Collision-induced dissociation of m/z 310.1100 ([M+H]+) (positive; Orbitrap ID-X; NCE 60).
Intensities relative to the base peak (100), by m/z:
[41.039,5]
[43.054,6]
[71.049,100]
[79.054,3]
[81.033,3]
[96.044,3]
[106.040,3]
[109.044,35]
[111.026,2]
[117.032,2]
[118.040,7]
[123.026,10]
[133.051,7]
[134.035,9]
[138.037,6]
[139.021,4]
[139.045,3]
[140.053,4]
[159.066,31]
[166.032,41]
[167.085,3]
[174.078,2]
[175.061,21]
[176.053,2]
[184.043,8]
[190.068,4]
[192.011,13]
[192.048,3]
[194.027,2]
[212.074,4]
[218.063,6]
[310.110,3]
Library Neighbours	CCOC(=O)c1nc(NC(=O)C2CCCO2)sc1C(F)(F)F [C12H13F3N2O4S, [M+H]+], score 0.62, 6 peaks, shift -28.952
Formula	C15H19NO4S
Smiles	O(CC)C(=O)c1c(NC(=O)C2CCCO2)sc2c1CCC2
